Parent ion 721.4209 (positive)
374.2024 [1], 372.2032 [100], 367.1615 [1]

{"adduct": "[2M+Na]+", "formula": "C22H27N3O", "fragments": "372.2032 C22H27N3NaO+", "instrument": "Bruker timsTOF Pro 2", "collision_energy": "stepped 20/40/60 eV", "ccs": "284.3"}
